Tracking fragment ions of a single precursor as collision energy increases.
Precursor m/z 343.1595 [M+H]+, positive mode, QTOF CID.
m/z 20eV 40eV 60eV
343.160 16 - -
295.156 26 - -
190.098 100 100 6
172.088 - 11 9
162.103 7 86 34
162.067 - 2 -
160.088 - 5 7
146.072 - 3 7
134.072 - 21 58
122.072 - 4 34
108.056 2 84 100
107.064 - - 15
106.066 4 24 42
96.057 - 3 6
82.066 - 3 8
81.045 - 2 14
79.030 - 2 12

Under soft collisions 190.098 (C10H12N3O+) leads; under hard collisions 108.056 (C5H6N3+) leads.
Top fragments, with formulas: 295.156 C17H19N4O+; 190.098 C10H12N3O+; 172.088 C10H10N3+; 162.103 C9H12N3+; 134.072 C7H8N3+; 122.072 C6H8N3+; 108.056 C5H6N3+; 106.066 C7H8N+. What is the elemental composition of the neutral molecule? C18H22N4OS. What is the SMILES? CSCc1ccc(NC(=O)C2CCN(c3cnccn3)CC2)cc1. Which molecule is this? N-{4-[(methylsulfanyl)methyl]phenyl}-1-(pyrazin-2-yl)piperidine-4-carboxamide.
